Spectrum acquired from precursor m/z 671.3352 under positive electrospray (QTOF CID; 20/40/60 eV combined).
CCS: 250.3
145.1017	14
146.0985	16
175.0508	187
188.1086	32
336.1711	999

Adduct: [2M+H]+
Formula: C20H21N3O2
Fragments: 336.1711 C20H22N3O2+; 188.1086 C12H14NO+; 175.0508 C9H7N2O2+
Groups: amide, benzene ring, imidazole
Smiles: CC1CN(C(=O)c2ccc3c(c2)[nH]c(=O)n3C)CCc2ccccc21
Name: 1-methyl-5-(1-methyl-2,3,4,5-tetrahydro-1H-3-benzazepine-3-carbonyl)-2,3-dihydro-1H-1,3-benzodiazol-2-one
